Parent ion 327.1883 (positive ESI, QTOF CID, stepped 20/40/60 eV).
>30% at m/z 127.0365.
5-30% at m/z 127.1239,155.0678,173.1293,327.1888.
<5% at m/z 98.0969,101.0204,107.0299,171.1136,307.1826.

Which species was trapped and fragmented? [M+H]+. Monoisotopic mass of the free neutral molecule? 326.1806. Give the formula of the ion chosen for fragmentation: C17H25F2N2O2+. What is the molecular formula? C17H24F2N2O2. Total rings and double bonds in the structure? 6. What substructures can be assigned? carboxylic acid, tertiary amine, benzene ring, piperazine, aryl fluoride. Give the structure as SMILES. CCC(C(=O)O)N1CCN(C(CC)c2ccc(F)cc2F)CC1.
